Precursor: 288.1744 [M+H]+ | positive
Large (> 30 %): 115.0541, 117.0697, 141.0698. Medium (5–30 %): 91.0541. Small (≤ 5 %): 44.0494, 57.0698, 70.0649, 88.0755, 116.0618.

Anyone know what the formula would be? C21H21N. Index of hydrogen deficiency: 12. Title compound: Naftifine. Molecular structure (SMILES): CN(CC=Cc1ccccc1)Cc1cccc2ccccc12. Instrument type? Orbitrap ID-X. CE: 60% (normalized).
